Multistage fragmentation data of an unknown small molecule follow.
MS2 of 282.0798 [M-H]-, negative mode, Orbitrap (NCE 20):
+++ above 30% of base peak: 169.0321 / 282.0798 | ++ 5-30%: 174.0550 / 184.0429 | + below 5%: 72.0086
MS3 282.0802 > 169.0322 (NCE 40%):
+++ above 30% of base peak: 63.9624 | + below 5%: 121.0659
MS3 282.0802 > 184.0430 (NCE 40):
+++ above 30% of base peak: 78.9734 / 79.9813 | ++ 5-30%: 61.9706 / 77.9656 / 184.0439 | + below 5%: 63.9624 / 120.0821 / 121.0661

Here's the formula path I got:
C13H16NO4S- -(C5H7NO2)-> C8H9O2S-
C13H16NO4S- -(C5H6O2)-> C8H10NO2S-
Formula:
C13H17NO4S
Output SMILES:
C=CCC(NS(=O)(=O)c1ccccc1CC)C(=O)O
